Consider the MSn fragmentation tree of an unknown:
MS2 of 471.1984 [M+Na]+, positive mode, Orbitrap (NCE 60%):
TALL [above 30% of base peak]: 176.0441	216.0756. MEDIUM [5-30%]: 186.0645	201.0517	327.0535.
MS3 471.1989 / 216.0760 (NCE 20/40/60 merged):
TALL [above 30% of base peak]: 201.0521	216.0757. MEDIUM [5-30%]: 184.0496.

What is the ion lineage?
C24H32NaO8+, minus C13H19O5 gives C11H13NaO3+
Question: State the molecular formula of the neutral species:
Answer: C24H32O8
Question: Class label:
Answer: Organooxygen compounds
Question: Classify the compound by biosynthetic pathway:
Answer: Shikimates and Phenylpropanoids; Lignans
Question: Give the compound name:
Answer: Isoasatone A
Question: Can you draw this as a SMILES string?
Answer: C=CCC12C=C(OC)C(=O)C(OC)(OC)C1C1C(C=CC)=CC2(OC)C(=O)C1(OC)OC
Question: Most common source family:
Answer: Aristolochiaceae
